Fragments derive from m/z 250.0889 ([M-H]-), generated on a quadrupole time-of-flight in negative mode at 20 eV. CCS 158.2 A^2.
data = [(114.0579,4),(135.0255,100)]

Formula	C13H14FNO3
Fragments	135.0255 C8H4FO-; 114.0579 C5H8NO2-
Smiles	CC(CO)CNC(=O)c1cc2cccc(F)c2o1
